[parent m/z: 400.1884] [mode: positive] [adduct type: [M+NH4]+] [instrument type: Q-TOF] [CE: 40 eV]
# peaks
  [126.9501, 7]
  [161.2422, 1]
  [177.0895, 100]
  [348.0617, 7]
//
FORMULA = C16H25F3N2O3S
FRAGMENTS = 177.0895 C9H12F3+
SMILES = NS(=O)(=O)CC1CCCN(C(=O)C2C3CCC(CC3)C2C(F)(F)F)C1
